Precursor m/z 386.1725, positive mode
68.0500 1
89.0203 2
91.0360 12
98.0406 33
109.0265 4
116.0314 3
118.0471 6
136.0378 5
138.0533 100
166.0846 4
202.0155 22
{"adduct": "[M+H]+", "formula": "C15H26F3N3O3S", "fragments": "202.0155 C5H7F3NO2S+, 138.0533 C5H7F3N+, 91.0360 C4H5F2+", "smiles": "CN(C)S(=O)(=O)C1CN(C(=O)NCC2CC(C)(C)C2)CC1C(F)(F)F", "name": "(3S,4S)-N-[(3,3-dimethylcyclobutyl)methyl]-3-(dimethylsulfamoyl)-4-(trifluoromethyl)pyrrolidine-1-carboxamide", "instrument": "Bruker timsTOF Pro 2", "collision_energy": "60 eV", "ccs": "186.6"}
